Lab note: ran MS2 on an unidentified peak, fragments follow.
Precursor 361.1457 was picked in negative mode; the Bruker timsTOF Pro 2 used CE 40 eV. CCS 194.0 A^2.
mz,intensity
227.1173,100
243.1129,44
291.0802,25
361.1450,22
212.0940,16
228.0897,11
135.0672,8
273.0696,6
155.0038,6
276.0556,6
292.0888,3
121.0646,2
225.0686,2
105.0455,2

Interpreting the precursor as [M-H]- gives M = 361.1457 + 1.0073, i.e. 362.1530 Da.
Searched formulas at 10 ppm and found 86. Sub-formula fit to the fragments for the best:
C16H19F5N4 0.0 ppm, 97%
C14H16F2N10 +0.6 ppm, 97%
C16H22N6O2S +1.3 ppm, 100%
C11H23ClN10S +3.7 ppm, 93%
Formula C16H22N6O2S matches the most product ion signal (+1.3 ppm, 9 rings plus double bonds).
Candidate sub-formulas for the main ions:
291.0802 C12H13N5O2S-, loss of C4H8N
276.0556 C11H10N5O2S-, loss of C5H11N
212.0940 C11H10N5-, loss of C5H11NO2S
135.0672 C6H7N4-, loss of C10H14N2O2S
Product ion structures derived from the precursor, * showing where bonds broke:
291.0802 *S(=O)(=O)c1ccc(NCc2nnc(C3CC3)n2C)nc1
276.0556 *n1c(CNc2ccc(S(*)(=O)=O)cn2)nnc1C1CC1
212.0940 *c1ccc(NCc2nnc(C3CC3)n2*)nc1
135.0672 *NCc1nnc(C2CC2)n1*
The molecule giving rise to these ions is Cn1c(CNc2ccc(S(=O)(=O)N3CCCC3)cn2)nnc1C1CC1 (C16H22N6O2S).
